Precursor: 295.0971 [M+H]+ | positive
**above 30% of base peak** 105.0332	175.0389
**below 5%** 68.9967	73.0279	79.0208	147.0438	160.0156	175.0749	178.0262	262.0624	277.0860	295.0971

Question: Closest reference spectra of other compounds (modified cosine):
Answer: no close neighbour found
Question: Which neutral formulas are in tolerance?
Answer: C9H16FN4O4P (+1.7 ppm), C18H14O4 (+2.1 ppm), C8H12F2N6O4 (+3.4 ppm); 23 CHNOPSFCl formulas within 5 ppm
Question: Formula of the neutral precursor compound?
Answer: C18H14O4
Question: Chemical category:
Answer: Phenylpropanoids and polyketides / Linear 1,3-diarylpropanoids
Question: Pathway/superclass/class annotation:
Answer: Shikimates and Phenylpropanoids; Flavonoids
Question: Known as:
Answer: Pongamol
Question: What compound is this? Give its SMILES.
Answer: COc1c(C(=O)CC(=O)c2ccccc2)ccc2occc12
Question: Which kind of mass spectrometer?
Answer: Orbitrap ID-X
Question: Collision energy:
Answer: NCE 30
